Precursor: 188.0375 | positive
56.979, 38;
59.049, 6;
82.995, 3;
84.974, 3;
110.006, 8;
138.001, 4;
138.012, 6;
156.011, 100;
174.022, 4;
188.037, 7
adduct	[M+H]+
formula	C7H9NO3S
fragments	174.022 C6H8NO3S+, 156.011 C6H6NO2S+, 138.001 C6H4NOS+, 110.006 C5H4NS+, 59.049 C3H7O+
neutral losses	CH4O (methanol) to 156.011
smiles	COC(C)c1nc(C(=O)O)cs1
instrument	Orbitrap ID-X
collision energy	NCE 15/20/60 merged
